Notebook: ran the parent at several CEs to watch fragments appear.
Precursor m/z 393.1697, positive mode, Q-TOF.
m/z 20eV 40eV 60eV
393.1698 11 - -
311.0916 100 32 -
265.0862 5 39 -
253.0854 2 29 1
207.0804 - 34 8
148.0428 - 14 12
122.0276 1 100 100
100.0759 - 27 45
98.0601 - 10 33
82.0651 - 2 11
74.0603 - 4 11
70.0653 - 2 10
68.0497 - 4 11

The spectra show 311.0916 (C10H19N2O7S+) as the strongest signal at low energy, with 122.0276 (C3H8NO2S+) taking its place at high energy.
adduct: [M+H]+
fragments: 311.0916 C10H19N2O7S+; 265.0862 C9H17N2O5S+; 253.0854 C8H17N2O5S+; 148.0428 C5H10NO2S+; 122.0276 C3H8NO2S+; 100.0759 C5H10NO+; 98.0601 C5H8NO+; 82.0651 C5H8N+
formula: C16H28N2O7S
smiles: CS(=O)(=O)N(CC(=O)O)CC1CN(C(=O)COC2CCCCC2)CCO1
name: 2-[N-({4-[2-(cyclohexyloxy)acetyl]morpholin-2-yl}methyl)methanesulfonamido]acetic acid
